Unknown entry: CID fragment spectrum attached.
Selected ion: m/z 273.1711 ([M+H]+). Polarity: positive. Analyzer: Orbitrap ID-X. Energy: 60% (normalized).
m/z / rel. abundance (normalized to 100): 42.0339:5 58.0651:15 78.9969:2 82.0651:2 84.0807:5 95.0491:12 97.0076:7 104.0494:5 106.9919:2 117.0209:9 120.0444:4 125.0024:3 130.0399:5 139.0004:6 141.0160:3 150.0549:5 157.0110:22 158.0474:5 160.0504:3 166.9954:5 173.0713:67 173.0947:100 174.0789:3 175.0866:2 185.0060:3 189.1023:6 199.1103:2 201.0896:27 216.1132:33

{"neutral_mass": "272.1637", "fragments": "216.1132 C12H14N3O+; 173.0947 C10H11N3+; 173.0713 C10H9N2O+", "formula": "C15H20N4O", "rdbe": "8", "smiles": "n1c(N2CCN(C)CC2)c(C)nc2cc(OC)ccc12"}
